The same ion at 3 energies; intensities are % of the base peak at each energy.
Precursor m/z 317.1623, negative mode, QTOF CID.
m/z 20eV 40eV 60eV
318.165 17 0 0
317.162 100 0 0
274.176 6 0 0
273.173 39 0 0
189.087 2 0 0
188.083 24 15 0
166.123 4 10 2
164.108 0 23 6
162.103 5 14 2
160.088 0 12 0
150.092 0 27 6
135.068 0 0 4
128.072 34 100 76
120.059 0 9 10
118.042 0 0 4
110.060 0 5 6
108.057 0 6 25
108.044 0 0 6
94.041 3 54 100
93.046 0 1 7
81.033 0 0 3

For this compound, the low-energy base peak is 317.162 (C16H21N4O3-) and the high-energy base peak is 94.041 (C4H4N3-).
Q: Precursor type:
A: [M-H]-
Q: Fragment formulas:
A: 273.173 C15H21N4O-; 188.083 C10H10N3O-; 164.108 C10H14NO-; 162.103 C9H12N3-; 160.088 C9H10N3-; 150.092 C9H12NO-; 128.072 C6H10NO2-; 108.057 C5H6N3-
Q: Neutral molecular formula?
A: C16H22N4O3
Q: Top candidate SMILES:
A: O=C(O)C1CCCCN1C(=O)C1CCN(c2cnccn2)CC1
Q: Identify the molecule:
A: (2R)-1-[1-(pyrazin-2-yl)piperidine-4-carbonyl]piperidine-2-carboxylic acid
